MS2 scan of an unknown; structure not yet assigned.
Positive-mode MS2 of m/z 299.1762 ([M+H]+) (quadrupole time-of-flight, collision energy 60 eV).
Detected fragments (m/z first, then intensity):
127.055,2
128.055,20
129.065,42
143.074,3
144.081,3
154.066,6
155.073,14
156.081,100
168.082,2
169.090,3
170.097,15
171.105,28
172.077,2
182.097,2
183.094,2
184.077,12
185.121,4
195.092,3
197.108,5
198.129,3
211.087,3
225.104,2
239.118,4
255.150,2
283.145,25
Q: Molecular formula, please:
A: C18H22N2O2
Q: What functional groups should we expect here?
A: amide, benzene ring, pyridine, morpholine
Q: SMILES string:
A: CC1CN(C(=O)c2cc(C(C)C)nc3ccccc23)CCO1
